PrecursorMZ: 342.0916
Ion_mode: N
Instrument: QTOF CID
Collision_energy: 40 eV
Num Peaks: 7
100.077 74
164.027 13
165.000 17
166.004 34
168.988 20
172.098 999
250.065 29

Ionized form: [M-H]-. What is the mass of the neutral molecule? 343.0987. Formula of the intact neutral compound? C16H19ClFNO4. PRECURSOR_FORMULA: C16H18ClFNO4-. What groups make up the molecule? carboxylic acid; amide; benzene ring; aryl fluoride; aryl chloride. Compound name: 3-[2-(2-chloro-6-fluorophenyl)-N-(oxan-4-yl)acetamido]propanoic acid. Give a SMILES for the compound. O=C(O)CCN(C(=O)Cc1c(F)cccc1Cl)C1CCOCC1.
